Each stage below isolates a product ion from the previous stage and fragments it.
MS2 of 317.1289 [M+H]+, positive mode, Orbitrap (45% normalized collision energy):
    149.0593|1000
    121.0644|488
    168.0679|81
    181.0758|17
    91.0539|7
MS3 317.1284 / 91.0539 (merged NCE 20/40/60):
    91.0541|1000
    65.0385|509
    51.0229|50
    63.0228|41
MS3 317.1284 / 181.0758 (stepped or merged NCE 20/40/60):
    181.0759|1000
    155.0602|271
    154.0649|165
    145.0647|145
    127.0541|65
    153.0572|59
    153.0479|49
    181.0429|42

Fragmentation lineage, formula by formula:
C20H17N2O2+, minus C13H10N2O2 gives C7H7+
C20H17N2O2+, minus C8H8O2 gives C12H9N2+
Question: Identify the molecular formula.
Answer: C20H16N2O2
Question: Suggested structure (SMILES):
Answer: CC(=O)Oc1ccc(Cn2cnc3cc4ccccc4cc32)cc1
